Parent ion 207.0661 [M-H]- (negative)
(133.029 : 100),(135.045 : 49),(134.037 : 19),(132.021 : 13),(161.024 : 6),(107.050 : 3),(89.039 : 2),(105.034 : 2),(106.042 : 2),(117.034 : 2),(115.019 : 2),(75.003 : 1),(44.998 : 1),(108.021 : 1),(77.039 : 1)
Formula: C11H12O4
Precursor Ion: C11H11O4-
Rdbe: 6
Name: Ethyl caffeate
Smiles: CCOC(=O)C=Cc1ccc(O)c(O)c1
Reported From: Solanum melongena, Vincetoxicum shaanxiense, Ligularia veitchiana, among others
Instrument: Orbitrap ID-X
Collision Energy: 60% (normalized)
